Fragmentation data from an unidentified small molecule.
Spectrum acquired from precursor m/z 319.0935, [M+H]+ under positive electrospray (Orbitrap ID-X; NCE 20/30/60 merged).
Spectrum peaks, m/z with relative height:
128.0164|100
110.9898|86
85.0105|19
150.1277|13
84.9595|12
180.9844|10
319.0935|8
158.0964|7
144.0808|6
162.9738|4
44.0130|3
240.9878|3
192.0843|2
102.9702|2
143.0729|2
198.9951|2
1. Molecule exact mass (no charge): 318.0861
2. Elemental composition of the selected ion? C16H19N2OS2+
3. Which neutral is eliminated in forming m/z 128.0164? C11H13NS
4. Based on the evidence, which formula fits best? C16H18N2OS2
5. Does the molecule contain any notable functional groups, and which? amide, aniline nitrogen, benzene ring, thiophene
6. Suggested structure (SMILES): CCC(C)c1ccccc1NC(=S)NC(=O)c1cccs1
7. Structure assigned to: N-(2-sec-butylphenyl)-N'-(2-thienylcarbonyl)thiourea
